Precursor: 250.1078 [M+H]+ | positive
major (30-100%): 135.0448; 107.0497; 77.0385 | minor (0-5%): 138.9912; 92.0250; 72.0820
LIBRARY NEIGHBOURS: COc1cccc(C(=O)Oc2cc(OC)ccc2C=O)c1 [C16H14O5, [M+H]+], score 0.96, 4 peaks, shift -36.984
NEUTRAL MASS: 249.1001
FORMULA: C13H15NO4
PRECURSOR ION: C13H16NO4+
SMILES: C1CC1N(CC(=O)O)C(=O)c1ccc(OC)cc1
INSTRUMENT: Bruker timsTOF Pro 2
COLLISION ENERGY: 40 eV
CCS: 152.1
